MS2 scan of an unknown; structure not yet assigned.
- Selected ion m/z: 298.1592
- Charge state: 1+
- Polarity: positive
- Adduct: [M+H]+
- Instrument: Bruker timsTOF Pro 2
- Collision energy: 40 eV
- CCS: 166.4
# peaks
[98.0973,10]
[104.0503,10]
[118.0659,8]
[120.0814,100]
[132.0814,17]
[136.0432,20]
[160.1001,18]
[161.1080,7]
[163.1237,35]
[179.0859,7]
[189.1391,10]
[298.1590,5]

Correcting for [M+H]+, the parent compound comes out at 298.1592 - 1.0073 = 297.1519 Da.
Of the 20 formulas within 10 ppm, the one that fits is C14H23N3O2S (+2.8 ppm, RDBE 5).
Product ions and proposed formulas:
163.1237 C10H15N2+, loss of C4H9NO2S
160.1001 C10H12N2+, loss of C4H12NO2S
136.0432 C4H10NO2S+, loss of C10H14N2
132.0814 C9H10N+, loss of C5H14N2O2S
120.0814 C8H10N+, loss of C6H14N2O2S
The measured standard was N-[2-(4-phenylpiperazin-1-yl)propyl]methanesulfonamide (C14H23N3O2S), SMILES CC(CNS(C)(=O)=O)N1CCN(c2ccccc2)CC1.
Note: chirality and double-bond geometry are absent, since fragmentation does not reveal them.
